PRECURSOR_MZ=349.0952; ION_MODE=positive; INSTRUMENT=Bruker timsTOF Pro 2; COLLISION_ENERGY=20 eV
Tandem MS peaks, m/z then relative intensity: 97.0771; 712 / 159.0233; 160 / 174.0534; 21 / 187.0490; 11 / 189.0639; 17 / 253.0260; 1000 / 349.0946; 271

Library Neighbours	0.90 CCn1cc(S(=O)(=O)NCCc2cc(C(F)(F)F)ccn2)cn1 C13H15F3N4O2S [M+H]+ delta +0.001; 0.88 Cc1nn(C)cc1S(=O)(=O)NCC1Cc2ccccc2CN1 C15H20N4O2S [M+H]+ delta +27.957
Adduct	[M+H]+
Candidate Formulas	C14H20O8S (+0.1 ppm), C9H19Cl2FN6O3 (-0.1 ppm), C9H21ClN4O6S (+2.6 ppm), C13H15F3N4O2S (+3.3 ppm), C7H16Cl2F2N10 (-7.3 ppm); 109 CHNOPSFCl formulas within 10 ppm
Formula	C13H15F3N4O2S
Groups	sulfonamide, pyridine, pyrazole, trifluoromethyl
Smiles	c1(CCNS(=O)(=O)c2cnn(C)c2C)ccc(C(F)(F)F)cn1
